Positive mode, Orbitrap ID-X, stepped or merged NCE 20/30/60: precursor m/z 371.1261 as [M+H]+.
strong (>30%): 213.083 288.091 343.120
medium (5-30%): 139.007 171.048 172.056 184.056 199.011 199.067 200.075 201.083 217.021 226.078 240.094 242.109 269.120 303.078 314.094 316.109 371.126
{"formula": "C17H15FN6O3", "smiles": "Cn1nnc(-c2ccc(-c3ccc(N4CC(CO)OC4=O)cc3F)cn2)n1", "name": "Tedizolid"}
